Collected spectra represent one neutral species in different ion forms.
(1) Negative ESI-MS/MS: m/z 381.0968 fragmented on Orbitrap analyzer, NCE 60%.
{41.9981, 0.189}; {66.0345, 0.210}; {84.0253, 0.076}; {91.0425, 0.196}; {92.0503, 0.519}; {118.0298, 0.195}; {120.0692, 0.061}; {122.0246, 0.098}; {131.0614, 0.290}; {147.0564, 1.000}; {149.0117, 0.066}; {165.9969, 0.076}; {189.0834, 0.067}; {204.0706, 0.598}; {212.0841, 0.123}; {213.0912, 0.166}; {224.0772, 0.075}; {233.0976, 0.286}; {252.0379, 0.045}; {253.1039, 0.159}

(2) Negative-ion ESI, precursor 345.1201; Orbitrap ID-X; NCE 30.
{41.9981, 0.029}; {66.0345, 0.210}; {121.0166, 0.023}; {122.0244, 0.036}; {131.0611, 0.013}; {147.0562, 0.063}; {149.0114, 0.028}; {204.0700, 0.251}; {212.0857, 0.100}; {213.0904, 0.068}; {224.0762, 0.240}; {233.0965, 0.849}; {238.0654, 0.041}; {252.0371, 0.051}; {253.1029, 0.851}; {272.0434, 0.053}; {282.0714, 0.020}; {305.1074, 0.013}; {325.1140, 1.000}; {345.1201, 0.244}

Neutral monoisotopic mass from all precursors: 346.1274 from 381.0968 as [M+Cl]-; 346.1274 from 345.1201 as [M-H]-.
- Formula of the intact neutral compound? C14H20F2N4O2S
- Fragmentation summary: from the [M+Cl]- precursor, 147.0564 C8H7N2O-; 131.0614 C8H7N2-; 118.0298 C7H4NO-; 92.0503 C6H6N-; 66.0345 C4H4N-
- Substance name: 3,3-difluoro-N-[4-(trimethyl-S-aminosulfonimidoyl)phenyl]pyrrolidine-1-carboxamide
- Candidate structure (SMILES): C(=O)(Nc1ccc(S(=O)(=NC)N(C)C)cc1)N1CCC(F)(F)C1
